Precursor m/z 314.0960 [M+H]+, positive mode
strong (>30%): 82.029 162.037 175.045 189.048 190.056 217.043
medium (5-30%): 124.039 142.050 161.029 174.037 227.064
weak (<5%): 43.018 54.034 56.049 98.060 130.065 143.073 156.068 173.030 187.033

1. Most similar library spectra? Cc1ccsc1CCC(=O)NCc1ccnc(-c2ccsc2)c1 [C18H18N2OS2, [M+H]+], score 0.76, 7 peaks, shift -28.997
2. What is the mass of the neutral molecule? 313.0885
3. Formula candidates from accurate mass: C16H15N3O2S (+0.7 ppm), C8H16F5N3O2S (+1.2 ppm), C10H21Cl2N5S (-2.4 ppm), C13H13F2N3O4 (+4.2 ppm), C11H15F4N3OS (+4.9 ppm); 25 CHNOPSFCl formulas within 5 ppm
4. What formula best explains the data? C16H15N3O2S
5. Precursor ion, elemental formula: C16H16N3O2S+
6. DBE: 11
7. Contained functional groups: amide; pyridine; thiophene
8. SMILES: Cc1noc(C)c1C(=O)NCc1ccnc(-c2cccs2)c1
9. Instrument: Orbitrap ID-X
10. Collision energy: NCE 60%
